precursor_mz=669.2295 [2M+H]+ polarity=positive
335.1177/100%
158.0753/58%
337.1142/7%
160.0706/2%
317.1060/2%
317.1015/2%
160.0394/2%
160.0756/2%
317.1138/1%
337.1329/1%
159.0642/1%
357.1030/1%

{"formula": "C15H18N4O3S", "fragments": "158.0753 C6H12N3S+", "smiles": "CC(C)(C)c1nnc(NC(=O)NCc2cccc(C(=O)O)c2)s1", "instrument": "Bruker timsTOF Pro 2", "collision_energy": "20/40/60 eV combined", "ccs": "264.2"}
